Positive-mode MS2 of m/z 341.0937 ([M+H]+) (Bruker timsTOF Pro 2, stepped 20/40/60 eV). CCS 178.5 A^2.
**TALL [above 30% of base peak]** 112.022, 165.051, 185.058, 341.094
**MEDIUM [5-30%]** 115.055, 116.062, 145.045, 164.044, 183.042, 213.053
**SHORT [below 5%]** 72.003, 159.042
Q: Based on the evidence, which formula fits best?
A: C16H15F3N2OS
Q: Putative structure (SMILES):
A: Cc1csc(CNC(=O)C2(c3cccc(C(F)(F)F)c3)CC2)n1
